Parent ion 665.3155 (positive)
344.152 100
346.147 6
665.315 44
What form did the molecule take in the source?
[2M+Na]+
Give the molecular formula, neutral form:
C15H23N5OS
Parent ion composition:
C30H46N10NaO2S2+
Fragment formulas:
344.152 C15H23N5NaOS+
What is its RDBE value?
7
Which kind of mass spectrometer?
Bruker timsTOF Pro 2
Collision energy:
20 eV
CCS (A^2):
259.7
